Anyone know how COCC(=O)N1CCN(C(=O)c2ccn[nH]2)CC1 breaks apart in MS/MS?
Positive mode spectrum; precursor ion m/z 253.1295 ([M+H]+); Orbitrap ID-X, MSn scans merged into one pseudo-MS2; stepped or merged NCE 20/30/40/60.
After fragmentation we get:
{40.018 / 109; 45.033 / 149; 56.049 / 76; 70.065 / 72; 84.068 / 55; 94.040 / 199; 95.024 / 999; 99.092 / 82; 113.034 / 388; 116.071 / 138; 138.066 / 429; 159.113 / 587; 164.082 / 52; 181.108 / 46; 193.109 / 587; 253.130 / 541}
